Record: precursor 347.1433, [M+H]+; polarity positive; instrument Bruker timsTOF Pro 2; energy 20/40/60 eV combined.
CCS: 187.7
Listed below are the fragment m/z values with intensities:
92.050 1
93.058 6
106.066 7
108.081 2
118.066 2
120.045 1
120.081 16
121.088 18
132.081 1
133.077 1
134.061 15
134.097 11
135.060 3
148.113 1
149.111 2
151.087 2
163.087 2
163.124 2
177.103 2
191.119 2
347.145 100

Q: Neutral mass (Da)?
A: 346.1351
Q: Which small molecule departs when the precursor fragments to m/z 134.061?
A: C10H15NO2S
Q: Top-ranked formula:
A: C18H22N2O3S
Q: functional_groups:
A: amide, benzene ring, pyridine
Q: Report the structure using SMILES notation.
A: CCc1cnccc1C(=O)NC(C)CS(=O)(=O)c1ccc(C)cc1
Q: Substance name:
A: 3-ethyl-N-[1-(4-methylbenzenesulfonyl)propan-2-yl]pyridine-4-carboxamide
